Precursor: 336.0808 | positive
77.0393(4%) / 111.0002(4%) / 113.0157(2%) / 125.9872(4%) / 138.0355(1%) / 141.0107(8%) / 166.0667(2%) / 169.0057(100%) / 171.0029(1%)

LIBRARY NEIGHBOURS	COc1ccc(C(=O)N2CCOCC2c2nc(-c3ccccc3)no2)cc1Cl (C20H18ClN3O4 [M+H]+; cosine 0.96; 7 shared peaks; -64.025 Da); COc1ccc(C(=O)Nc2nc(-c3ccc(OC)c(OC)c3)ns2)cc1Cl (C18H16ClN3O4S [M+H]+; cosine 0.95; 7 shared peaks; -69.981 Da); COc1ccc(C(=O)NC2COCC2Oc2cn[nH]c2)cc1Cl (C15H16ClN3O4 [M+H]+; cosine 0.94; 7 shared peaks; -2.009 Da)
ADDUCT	[M+H]+
NEUTRAL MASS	335.0724
CANDIDATE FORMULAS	C9H22ClN3O4S2 (-1.5 ppm), C17H15ClFNO3 (+3.2 ppm), C9H12F2N7O3P (+8.3 ppm), C23H13NS (-10.0 ppm); 90 CHNOPSFCl formulas within 10 ppm
FORMULA	C17H15ClFNO3
FRAGMENTS	169.0057 C8H6ClO2+, 141.0107 C7H6ClO+, 125.9872 C6H3ClO+
SMILES	COc1ccc(C(=O)N2CC(C)Oc3cc(F)ccc32)cc1Cl
INSTRUMENT	Bruker timsTOF Pro 2
COLLISION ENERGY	40 eV
CCS	175.3
